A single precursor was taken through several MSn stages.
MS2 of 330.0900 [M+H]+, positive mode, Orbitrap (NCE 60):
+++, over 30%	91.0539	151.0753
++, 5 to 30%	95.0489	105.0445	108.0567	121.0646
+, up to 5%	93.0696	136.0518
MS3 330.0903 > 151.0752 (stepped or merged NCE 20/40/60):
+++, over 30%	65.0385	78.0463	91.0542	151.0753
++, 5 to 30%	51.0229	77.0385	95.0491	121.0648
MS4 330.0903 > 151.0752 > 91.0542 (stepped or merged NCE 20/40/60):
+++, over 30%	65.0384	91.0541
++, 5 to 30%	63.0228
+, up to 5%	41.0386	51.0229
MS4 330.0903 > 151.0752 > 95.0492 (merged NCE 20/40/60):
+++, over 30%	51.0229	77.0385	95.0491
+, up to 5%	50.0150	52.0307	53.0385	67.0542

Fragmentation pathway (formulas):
C16H16N3O3S+ -(C7H5N3OS)-> C9H11O2+ -(C2H4O2)-> C7H7+
C16H16N3O3S+ -(C7H5N3OS)-> C9H11O2+ -(C3H4O)-> C6H7O+
formula: C16H15N3O3S
smiles: COc1cc(CSc2nc(=O)n3ccccc3n2)cc(OC)c1
